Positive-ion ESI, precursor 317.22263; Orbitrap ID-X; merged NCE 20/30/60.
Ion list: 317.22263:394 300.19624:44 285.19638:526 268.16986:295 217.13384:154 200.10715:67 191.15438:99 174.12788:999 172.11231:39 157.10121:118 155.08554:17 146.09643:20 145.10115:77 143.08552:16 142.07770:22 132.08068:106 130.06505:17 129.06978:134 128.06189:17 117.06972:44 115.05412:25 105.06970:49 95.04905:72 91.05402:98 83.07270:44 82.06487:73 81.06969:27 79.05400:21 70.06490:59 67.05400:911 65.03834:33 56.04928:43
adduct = [M+H]+
formula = C19H28N2O2
smiles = N1(C(=O)C2CCCC2OC)CCC(CN)(c2ccccc2)CC1
